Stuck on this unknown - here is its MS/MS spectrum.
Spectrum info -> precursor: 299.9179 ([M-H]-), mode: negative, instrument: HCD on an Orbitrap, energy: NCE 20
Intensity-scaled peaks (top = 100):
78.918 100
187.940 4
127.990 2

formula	C9H5BrClN3O2
smiles	O=C(O)c1cc(Br)nn1-c1ncccc1Cl
